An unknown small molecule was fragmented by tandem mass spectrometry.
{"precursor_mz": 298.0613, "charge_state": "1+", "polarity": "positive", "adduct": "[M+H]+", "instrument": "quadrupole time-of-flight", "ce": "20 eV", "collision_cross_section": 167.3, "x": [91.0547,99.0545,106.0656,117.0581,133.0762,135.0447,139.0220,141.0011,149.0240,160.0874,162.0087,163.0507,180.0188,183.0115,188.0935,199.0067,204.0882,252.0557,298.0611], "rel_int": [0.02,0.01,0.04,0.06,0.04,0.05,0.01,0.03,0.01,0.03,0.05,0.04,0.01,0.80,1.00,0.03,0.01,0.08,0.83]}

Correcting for [M+H]+, the parent compound comes out at 298.0613 - 1.0073 = 297.0540 Da.
Candidates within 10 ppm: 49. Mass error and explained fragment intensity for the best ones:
C9H9FN7O2P +0.3 ppm, 100%
C8H16N3O5PS -2.7 ppm, 98%
C10H11N5O4S +2.9 ppm, 99%
C8H8FN9OS -5.5 ppm, 100%
Tied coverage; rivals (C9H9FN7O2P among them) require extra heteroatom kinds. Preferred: C10H11N5O4S, +2.9 ppm, RDBE 8.
Interpretation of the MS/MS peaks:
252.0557 C9H10N5O2S+, loss of formic acid (or H2O + CO) (CH2O2)
183.0115 C8H7O3S+, loss of C2H5N5O
162.0087 C2H4N5O2S+, loss of C8H8O2
135.0447 C8H7O2+, loss of C2H5N5O2S
Give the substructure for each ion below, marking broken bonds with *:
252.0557 *Cc1ccc(S(=O)(=O)Nc2nnn(C)n2)cc1
183.0115 *C(=O)Cc1ccc(S(*)(=O)=O)cc1
162.0087 *S(=O)(=O)Nc1nnn(C)n1
135.0447 *c1ccc(CC(=O)O)cc1
Pretty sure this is 2-{4-[(2-methyl-2H-1,2,3,4-tetrazol-5-yl)sulfamoyl]phenyl}acetic acid, C10H11N5O4S, SMILES Cn1nnc(NS(=O)(=O)c2ccc(CC(=O)O)cc2)n1.
